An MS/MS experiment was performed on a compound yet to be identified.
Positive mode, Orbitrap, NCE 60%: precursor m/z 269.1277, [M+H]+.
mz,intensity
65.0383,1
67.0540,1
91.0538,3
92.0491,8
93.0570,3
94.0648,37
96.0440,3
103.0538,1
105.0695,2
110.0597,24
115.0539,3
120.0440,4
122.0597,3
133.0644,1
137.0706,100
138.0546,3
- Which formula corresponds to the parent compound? C16H16N2O2
- Identify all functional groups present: amide, alcohol, benzene ring, pyridine
- Give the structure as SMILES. Cc1ccc(C(=O)NC2c3ccccc3CC2O)cn1
